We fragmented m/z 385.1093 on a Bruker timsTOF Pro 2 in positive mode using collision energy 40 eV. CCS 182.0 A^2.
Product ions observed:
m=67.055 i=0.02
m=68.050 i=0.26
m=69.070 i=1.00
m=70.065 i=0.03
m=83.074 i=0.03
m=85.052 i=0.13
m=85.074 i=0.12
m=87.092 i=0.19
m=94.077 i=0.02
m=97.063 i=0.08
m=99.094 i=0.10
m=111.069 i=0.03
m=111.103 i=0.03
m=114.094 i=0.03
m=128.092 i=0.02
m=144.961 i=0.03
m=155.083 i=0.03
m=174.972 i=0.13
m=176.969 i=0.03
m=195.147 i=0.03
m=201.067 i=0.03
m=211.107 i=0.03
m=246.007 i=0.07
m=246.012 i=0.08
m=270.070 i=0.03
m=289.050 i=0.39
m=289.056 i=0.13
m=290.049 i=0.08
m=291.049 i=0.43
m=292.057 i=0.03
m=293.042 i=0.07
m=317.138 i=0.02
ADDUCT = [M+H]+
FORMULA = C18H22Cl2N2O3
RDBE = 8
SMILES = O=C(COc1ccc(Cl)c(Cl)c1)N1CCN(C(=O)C2CCCC2)CC1
NAME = 1-(4-cyclopentanecarbonylpiperazin-1-yl)-2-(3,4-dichlorophenoxy)ethan-1-one
